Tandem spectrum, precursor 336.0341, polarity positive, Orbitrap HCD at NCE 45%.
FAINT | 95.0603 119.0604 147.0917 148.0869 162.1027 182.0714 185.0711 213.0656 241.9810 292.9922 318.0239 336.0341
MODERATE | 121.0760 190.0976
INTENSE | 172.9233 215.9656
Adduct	[M+H]+
Neutral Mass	335.0269
Formula	C14H14BrN3O2
Fragments	215.9656 C7H7BrNO2+; 190.0976 C10H12N3O+; 172.9233 C5H2BrO2+; 147.0917 C9H11N2+; 121.0760 C7H9N2+
Groups	amide, pyridine, piperazine, furan, aryl bromide
Smiles	c1cc(C(=O)N2CCN(c3ccccn3)CC2)oc1Br
